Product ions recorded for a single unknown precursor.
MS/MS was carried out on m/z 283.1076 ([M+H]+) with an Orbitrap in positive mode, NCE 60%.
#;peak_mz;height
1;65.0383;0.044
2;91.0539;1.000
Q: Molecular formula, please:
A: C16H14N2O3
Q: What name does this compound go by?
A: bendazac
Q: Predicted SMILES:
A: O=C(O)COc1nn(Cc2ccccc2)c2ccccc12
